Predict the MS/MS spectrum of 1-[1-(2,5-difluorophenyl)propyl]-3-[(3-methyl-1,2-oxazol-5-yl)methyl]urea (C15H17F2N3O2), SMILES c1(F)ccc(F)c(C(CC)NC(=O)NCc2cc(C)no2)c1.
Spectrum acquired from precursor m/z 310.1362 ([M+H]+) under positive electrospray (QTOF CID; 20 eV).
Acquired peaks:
127.036; 999 = C7H5F2+
156.077; 881 = C6H10N3O2+
310.136; 835 = C15H18F2N3O2+
72.045; 819
155.067; 685 = C9H9F2+
96.045; 419 = C5H6NO+
113.072; 305 = C5H9N2O+
115.051; 71
139.051; 71 = C6H7N2O2+
111.056; 51 = C5H7N2O+
215.101; 23 = C10H13F2N2O+
Collision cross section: 168.7
